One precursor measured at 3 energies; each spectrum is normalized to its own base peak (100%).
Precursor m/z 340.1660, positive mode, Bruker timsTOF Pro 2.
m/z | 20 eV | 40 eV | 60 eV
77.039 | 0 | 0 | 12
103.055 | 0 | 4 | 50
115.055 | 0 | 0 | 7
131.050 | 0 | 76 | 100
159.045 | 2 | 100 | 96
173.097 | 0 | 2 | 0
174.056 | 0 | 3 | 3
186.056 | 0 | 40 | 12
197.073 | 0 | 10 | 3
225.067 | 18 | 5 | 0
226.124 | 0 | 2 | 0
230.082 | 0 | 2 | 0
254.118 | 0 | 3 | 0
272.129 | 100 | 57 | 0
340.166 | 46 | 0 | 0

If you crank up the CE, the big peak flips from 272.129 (C16H18NO3+) to 131.050 (C9H7O+).
{"adduct": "[M+H]+", "fragments": "272.129 C16H18NO3+, 225.067 C13H9N2O2+, 186.056 C11H8NO2+, 159.045 C10H7O2+, 131.050 C9H7O+, 103.055 C8H7+, 77.039 C6H5+", "formula": "C19H21N3O3", "smiles": "CC1CC(O)CCN1C(=O)c1oc2ccccc2c1Cn1cccn1"}
